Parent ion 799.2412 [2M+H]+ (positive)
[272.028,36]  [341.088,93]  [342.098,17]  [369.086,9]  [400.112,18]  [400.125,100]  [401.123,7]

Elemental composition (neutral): C19H18FN5O2S. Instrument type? Bruker timsTOF Pro 2. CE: stepped 20/40/60 eV. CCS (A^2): 265.1.
